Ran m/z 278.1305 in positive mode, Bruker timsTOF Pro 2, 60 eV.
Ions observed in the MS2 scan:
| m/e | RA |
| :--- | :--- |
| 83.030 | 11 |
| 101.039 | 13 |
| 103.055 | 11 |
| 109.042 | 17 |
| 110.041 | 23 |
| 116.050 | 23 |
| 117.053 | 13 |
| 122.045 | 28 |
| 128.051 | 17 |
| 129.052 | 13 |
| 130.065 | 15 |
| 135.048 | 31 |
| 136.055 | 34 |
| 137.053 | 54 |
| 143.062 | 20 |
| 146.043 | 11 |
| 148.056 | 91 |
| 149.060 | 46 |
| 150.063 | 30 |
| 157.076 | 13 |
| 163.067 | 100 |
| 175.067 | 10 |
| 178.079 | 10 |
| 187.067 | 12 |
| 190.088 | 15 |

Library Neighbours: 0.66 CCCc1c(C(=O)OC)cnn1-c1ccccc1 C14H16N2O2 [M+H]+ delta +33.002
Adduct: [M+H]+
Formula: C14H16FN3O2
Precursor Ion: C14H17FN3O2+
Name: methyl 2-{[4-(3,5-dimethyl-1H-pyrazol-1-yl)-3-fluorophenyl]amino}acetate
Smiles: Cc1cc(C)nn1-c1ccc(NCC(=O)OC)cc1F
